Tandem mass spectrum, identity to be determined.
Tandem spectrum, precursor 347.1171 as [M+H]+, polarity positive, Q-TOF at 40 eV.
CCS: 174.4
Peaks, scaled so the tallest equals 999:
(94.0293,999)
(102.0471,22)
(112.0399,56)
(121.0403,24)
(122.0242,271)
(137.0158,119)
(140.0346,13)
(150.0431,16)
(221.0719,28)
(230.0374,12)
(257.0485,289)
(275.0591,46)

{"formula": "C18H19ClN2O3", "smiles": "C1(c2cccc(Cl)c2)CN(C(=O)c2cc(O)ccn2)C(C)(C)CO1"}
